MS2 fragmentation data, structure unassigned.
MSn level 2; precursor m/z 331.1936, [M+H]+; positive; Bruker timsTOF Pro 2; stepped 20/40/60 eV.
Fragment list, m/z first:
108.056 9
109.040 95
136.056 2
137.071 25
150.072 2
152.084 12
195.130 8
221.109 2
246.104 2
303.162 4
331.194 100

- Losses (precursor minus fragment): C2H4 (ethylene) to 303.162
- Molecular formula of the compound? C18H23FN4O
- Tentative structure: CCn1nc(C)cc1C(=O)N1CCN(c2cccc(F)c2)CC1C
